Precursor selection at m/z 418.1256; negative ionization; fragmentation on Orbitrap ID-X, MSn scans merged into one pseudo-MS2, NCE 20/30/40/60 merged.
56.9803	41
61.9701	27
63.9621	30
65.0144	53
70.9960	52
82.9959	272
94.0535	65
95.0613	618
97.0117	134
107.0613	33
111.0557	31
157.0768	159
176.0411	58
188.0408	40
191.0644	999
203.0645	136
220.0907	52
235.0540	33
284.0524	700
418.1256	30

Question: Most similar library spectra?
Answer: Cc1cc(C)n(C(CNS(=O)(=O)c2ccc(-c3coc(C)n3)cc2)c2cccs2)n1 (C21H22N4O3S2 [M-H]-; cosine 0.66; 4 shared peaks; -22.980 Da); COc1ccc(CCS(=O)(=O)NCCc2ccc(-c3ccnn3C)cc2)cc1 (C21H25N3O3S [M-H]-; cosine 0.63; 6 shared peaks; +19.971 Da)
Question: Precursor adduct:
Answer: [M-H]-
Question: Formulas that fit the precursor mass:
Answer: C19H27ClFNO4S (-1.1 ppm), C20H25N3O3S2 (-2.0 ppm), C14H30ClN3O5S2 (+3.2 ppm), C18H24F3N3OS2 (+3.8 ppm); 87 CHNOPSFCl formulas within 5 ppm
Question: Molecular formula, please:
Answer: C20H25N3O3S2
Question: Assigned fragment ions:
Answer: 284.0524 C11H14N3O2S2-, 191.0644 C10H11N2S-, 95.0613 C5H7N2-
Question: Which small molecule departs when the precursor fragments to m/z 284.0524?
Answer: C9H10O
Question: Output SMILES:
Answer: c1cc(CCS(=O)(=O)NCC(c2ccsc2)n2nc(C)cc2C)ccc1OC
